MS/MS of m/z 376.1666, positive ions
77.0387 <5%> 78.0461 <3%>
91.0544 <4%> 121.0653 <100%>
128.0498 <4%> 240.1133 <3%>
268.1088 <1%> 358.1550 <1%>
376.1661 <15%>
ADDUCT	[M+H]+
FORMULA	C22H21N3O3
FRAGMENTS	128.0498 C9H6N+; 121.0653 C8H9O+; 77.0387 C6H5+
SMILES	COc1ccc(CN2CCC(NC(=O)c3nccc4ccccc34)C2=O)cc1
INSTRUMENT	Bruker timsTOF Pro 2
COLLISION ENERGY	stepped 20/40/60 eV
CCS	194.7
